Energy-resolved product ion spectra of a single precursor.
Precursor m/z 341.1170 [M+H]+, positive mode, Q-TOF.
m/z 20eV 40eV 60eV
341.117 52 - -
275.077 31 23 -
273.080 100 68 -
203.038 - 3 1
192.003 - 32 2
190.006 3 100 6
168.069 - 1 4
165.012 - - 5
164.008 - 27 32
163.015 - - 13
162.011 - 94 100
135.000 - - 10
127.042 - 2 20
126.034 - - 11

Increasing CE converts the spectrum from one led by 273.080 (C15H14ClN2O+) to one led by 162.011 (C9H5ClN+).
- Which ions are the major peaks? 273.080 C15H14ClN2O+, 190.006 C10H5ClNO+, 162.011 C9H5ClN+, 127.042 C9H5N+, 126.034 C9H4N+
- What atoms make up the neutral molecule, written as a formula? C18H17ClN4O
- Write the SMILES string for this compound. O=C(c1ccnc2cc(Cl)ccc12)N1CCCC1Cn1cccn1
